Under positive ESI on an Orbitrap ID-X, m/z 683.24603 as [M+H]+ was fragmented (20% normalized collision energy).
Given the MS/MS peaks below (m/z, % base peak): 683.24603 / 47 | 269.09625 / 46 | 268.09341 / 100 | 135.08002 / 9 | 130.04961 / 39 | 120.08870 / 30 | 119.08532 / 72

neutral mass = 682.2383
precursor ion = C35H43N2O8S2+
fragments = 119.08532 C9H11+
formula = C35H42N2O8S2
rdbe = 16
groups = carboxylic acid, aniline nitrogen, sulfonic acid, benzene ring
smiles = CCN1C(=CC=CC=CC=CC2=[N+](CCCCCC(=O)O)c3ccc(S(=O)(=O)O)cc3C2(C)C)C(C)(C)c2cc(S(=O)(=O)[O-])ccc21
